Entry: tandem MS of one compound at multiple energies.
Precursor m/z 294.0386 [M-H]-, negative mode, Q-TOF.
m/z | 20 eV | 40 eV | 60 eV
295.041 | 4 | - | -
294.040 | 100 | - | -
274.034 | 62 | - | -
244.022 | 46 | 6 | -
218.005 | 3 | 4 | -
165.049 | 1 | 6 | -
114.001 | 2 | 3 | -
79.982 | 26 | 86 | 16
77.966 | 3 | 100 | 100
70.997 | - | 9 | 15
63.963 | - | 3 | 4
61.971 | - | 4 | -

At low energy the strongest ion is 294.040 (C9H13FN3O3S2-), but at high energy 77.966 (NO2S-) outgrows it.
formula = C9H14FN3O3S2
name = 2-[(2S,4S)-4-fluoro-2-(hydroxymethyl)pyrrolidin-1-yl]-4-methyl-1,3-thiazole-5-sulfonamide
smiles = Cc1nc(N2CC(F)CC2CO)sc1S(N)(=O)=O
